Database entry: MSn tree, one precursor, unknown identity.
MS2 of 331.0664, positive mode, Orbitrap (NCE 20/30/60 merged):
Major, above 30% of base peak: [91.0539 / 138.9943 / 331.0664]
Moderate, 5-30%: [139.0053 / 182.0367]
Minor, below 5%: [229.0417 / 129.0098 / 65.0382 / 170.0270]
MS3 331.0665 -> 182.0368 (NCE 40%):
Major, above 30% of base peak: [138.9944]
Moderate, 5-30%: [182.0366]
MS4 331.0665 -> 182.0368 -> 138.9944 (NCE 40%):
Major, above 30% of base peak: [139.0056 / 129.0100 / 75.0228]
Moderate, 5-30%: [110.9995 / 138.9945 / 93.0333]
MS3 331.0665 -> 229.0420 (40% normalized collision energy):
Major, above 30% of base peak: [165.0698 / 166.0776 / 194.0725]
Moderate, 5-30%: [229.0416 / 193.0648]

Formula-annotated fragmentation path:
C17H16ClN2OS+ -(C8H7NS)-> C9H9ClNO+ -(C2H5N)-> C7H4ClO+
Q: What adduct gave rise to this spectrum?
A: [M+H]+
Q: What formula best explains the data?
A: C17H15ClN2OS
Q: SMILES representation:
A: O=C(c1ccccc1Cl)N1CCN=C1SCc1ccccc1
